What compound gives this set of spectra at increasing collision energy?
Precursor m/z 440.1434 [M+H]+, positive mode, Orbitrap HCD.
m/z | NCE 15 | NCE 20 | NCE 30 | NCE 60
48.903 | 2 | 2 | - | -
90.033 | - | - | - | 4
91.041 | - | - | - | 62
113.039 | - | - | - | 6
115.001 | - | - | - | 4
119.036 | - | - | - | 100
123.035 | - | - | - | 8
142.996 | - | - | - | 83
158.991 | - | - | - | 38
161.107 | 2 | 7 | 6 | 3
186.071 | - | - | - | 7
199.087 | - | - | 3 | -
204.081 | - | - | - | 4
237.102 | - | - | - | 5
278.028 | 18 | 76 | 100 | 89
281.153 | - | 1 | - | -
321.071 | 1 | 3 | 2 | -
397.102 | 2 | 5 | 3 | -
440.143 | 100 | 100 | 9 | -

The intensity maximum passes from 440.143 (C23H23FN3O3S+) at low energy to 119.036 (C7H5NO+) at high energy.
1. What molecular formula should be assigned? C23H22FN3O3S
2. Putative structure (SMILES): O=C(c1cccc(NS(=O)(=O)c2cccc(F)c2)c1)N1CCN(c2ccccc2)CC1
